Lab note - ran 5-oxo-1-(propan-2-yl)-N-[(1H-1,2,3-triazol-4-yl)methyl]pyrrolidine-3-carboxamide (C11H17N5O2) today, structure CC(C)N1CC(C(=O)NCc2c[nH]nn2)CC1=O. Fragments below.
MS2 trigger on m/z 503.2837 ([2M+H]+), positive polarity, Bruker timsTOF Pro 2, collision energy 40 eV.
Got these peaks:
m/z                 Relative intensity  ion
===========================================================
71.0626             89
72.0443             54                  C3H6NO+
72.0786             74
84.0439             49                  C4H6NO+
99.0652             42                  C3H7N4+
111.0547            42                  C5H7N2O+
129.0661            84                  C5H9N2O2+
136.0405            428                 C7H6NO2+
153.0659            386                 C7H9N2O2+
154.1007            71
183.1139            120                 C9H15N2O2+
207.1139            67
210.1003            129                 C8H12N5O2+
252.1437            1000                C11H18N5O2+
Collision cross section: 207.6
